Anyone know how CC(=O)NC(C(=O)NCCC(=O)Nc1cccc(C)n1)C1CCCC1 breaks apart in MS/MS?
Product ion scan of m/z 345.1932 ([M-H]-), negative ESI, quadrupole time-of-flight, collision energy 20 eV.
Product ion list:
above 30% of base peak at m/z 183.1136 [C9H15N2O2-].
5-30% at m/z 161.0687 / 161.0727 [C9H9N2O-] / 269.1721 / 345.1905.
CCS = 191.5
